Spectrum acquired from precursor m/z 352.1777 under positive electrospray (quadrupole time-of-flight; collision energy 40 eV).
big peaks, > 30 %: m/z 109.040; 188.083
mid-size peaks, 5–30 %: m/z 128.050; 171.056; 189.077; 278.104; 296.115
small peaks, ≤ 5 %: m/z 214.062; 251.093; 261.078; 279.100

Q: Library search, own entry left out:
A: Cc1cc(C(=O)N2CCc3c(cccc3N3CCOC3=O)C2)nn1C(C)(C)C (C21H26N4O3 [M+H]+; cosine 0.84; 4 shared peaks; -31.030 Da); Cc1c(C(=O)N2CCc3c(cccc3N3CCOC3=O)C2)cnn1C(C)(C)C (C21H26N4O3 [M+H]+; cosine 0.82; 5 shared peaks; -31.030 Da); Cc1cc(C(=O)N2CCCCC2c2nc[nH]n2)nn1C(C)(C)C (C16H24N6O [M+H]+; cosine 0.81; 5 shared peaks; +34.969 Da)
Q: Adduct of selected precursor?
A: [M+H]+
Q: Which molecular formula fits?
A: C19H21N5O2
Q: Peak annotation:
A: 188.083 C10H10N3O+; 171.056 C10H7N2O+; 109.040 C5H5N2O+
Q: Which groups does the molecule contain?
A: amide, benzene ring, pyridine, pyrazole
Q: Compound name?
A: 2-(1-tert-butyl-5-methyl-1H-pyrazole-3-amido)quinoline-4-carboxamide
Q: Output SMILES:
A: c1(C(=O)Nc2cc(C(N)=O)c3ccccc3n2)cc(C)n(C(C)(C)C)n1
